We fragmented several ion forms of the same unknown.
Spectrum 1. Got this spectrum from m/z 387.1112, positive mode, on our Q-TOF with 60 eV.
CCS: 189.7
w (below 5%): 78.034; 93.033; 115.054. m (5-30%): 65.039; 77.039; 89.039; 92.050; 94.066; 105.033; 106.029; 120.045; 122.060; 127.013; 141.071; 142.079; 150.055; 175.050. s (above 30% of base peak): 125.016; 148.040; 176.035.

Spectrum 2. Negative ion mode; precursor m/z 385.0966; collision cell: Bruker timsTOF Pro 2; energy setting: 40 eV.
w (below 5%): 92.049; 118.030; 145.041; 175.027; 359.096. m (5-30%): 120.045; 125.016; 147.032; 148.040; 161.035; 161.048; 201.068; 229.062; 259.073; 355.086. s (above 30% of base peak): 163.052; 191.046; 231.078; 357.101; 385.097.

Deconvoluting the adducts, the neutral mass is 386.1039 from 387.1112 as [M+H]+; 386.1039 from 385.0966 as [M-H]-.
{"formula": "C20H19ClN2O4", "fragments": "from the [M+H]+ precursor, 176.035 C9H6NO3+; 148.040 C8H6NO2+; 125.016 C7H6Cl+; 106.029 C6H4NO+; 92.050 C6H6N+", "smiles": "O=C1COc2cc(C(=O)NC3(Cc4ccc(Cl)cc4)CCOC3)ccc2N1"}
